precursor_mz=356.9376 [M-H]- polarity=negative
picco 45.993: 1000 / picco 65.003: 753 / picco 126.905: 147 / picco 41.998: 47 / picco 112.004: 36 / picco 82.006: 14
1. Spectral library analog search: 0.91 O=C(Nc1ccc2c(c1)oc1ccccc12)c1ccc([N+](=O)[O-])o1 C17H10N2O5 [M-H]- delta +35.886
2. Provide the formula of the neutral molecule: C11H7IN2O4
3. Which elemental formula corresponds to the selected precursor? C11H6IN2O4-
4. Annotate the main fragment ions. 126.905 I-, 112.004 C4H2NO3-, 65.003 C4HO-, 45.993 NO2-, 41.998 CNO-
5. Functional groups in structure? amide; nitro; benzene ring; furan
6. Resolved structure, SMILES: O=C(Nc1ccc(I)cc1)c1ccc([N+](=O)[O-])o1
7. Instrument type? Orbitrap ID-X
8. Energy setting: 60% (normalized)
